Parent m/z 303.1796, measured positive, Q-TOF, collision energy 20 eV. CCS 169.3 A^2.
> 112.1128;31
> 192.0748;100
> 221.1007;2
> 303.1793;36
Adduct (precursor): [M+H]+. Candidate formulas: C14H21F3N4 (+1.6 ppm), C19H26OS (+6.2 ppm), C16H22N4O2 (-6.5 ppm), C11H22N6O4 (+6.9 ppm); 19 CHNOPSFCl formulas within 10 ppm. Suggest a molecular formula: C14H21F3N4. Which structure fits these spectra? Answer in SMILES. FC(F)(F)C1CCCn2c(CNC3CCCCC3)nnc21.
